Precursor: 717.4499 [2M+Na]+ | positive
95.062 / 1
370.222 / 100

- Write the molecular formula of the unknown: C18H29N5O2
- Precursor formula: C36H58N10NaO4+
- Compound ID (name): 3-{methyl[1-(6-methylpyridazin-3-yl)piperidin-3-yl]amino}-1-(morpholin-4-yl)propan-1-one
- Structure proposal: N1(c2ccc(C)nn2)CCCC(N(C)CCC(=O)N2CCOCC2)C1
- Instrument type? Bruker timsTOF Pro 2
- CE: stepped 20/40/60 eV
